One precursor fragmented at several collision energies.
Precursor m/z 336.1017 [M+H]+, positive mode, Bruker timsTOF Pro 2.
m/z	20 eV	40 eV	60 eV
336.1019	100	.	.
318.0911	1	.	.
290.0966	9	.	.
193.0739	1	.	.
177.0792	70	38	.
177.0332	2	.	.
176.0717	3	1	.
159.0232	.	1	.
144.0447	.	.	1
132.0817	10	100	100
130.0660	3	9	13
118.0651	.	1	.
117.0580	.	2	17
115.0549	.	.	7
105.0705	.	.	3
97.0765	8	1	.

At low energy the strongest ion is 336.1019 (C15H18N3O4S+), but at high energy 132.0817 (C9H10N+) outgrows it.
{"fragments": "177.0792 C10H11NO2+, 132.0817 C9H10N+, 130.0660 C9H8N+, 117.0580 C8H7N+", "formula": "C15H17N3O4S", "smiles": "Cc1nc(S(=O)(=O)N2CCC(C(=O)O)c3ccccc32)cn1C", "name": "1-[(1,2-dimethyl-1H-imidazol-4-yl)sulfonyl]-1,2,3,4-tetrahydroquinoline-4-carboxylic acid"}
